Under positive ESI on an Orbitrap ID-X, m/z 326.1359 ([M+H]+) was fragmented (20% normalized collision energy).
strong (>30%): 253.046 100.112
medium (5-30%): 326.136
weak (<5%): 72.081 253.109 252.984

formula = C15H23N3OS2
fragments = 253.046 C11H13N2OS2+; 100.112 C6H14N+
neutral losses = C4H11N (diethylamine) to 253.046
smiles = C(C)N(CC)CCOc1nc(SC)nc2sc(C)c(C)c12
